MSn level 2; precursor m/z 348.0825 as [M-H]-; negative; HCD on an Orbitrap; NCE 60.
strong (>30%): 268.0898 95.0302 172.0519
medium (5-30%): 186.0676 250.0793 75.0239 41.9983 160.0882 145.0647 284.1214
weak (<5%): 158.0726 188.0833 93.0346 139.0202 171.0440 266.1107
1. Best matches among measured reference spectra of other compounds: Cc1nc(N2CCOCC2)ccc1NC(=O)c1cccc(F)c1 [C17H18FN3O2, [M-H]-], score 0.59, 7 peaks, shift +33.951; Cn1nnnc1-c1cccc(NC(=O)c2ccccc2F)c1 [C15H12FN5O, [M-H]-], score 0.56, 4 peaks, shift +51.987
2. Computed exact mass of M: 349.0896
3. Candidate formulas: C16H16FN3O3S (+0.4 ppm), C11H23Cl2FN3O2P (+2.5 ppm), C13H17F2N3O4S (-2.9 ppm); 49 CHNOPSFCl formulas within 5 ppm
4. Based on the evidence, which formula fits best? C16H16FN3O3S
5. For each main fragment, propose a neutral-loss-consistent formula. 268.0898 C15H11FN3O-; 250.0793 C15H9FN3-; 95.0302 C6H4F-
6. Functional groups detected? amide; aniline nitrogen; sulfonamide; benzene ring; aryl fluoride
7. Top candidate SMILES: Cc1cc2c(cc1NC(=O)c1cccc(F)c1)N(C)S(=O)(=O)N2C
